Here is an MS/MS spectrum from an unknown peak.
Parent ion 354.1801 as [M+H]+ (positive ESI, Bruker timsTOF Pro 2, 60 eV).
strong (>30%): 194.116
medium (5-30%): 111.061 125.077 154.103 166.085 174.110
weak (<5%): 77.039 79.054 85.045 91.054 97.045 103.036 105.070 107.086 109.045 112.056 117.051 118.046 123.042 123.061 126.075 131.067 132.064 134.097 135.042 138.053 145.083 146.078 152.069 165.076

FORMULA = C18H22F3N3O
SMILES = c1(=O)c2ccccc2nc(CN2CCC(C(F)(F)F)C(C)(C)C2)n1C
